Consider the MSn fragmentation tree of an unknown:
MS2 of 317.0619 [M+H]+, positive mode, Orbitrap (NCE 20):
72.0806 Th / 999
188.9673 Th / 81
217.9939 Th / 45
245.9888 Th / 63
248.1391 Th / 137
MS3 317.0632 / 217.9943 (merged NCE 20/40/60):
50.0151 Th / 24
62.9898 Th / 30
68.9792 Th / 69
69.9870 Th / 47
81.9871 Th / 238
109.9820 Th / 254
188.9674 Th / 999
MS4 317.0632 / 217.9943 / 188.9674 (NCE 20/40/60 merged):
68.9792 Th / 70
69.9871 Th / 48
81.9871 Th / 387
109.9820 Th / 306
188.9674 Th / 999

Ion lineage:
C12H17N2O4S2+, minus C5H9NO gives C7H8NO3S2+, minus CH3N gives C6H5O3S2+
formula: C12H16N2O4S2
smiles: CS(=O)(=O)c1cc(C(=O)NCC(=O)N2CCCC2)cs1
name: 5-methanesulfonyl-N-[2-oxo-2-(pyrrolidin-1-yl)ethyl]thiophene-3-carboxamide
